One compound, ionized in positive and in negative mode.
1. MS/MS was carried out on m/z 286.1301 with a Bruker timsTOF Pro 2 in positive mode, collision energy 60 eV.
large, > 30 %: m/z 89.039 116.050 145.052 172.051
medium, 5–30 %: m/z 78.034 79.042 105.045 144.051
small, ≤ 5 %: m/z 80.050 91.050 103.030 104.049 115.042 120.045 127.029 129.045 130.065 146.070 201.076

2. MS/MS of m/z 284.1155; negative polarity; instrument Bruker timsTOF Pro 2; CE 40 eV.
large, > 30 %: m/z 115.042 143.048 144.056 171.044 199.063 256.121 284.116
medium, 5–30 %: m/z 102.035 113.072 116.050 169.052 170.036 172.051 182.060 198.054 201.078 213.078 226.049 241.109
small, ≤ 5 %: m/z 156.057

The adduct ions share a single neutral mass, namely 285.1228 from 286.1301 as [M+H]+; 285.1228 from 284.1155 as [M-H]-.
1. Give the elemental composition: C14H15N5O2
2. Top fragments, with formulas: from the [M+H]+ precursor, 172.051 C9H6N3O+, 145.052 C7H5N4+, 105.045 C6H5N2+, 79.042 C5H5N+, 78.034 C5H4N+
3. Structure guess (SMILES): O=C1CN(C(=O)c2cn[nH]c2-c2ccncc2)CCCN1
4. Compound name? 4-[3-(pyridin-4-yl)-1H-pyrazole-4-carbonyl]-1,4-diazepan-2-one
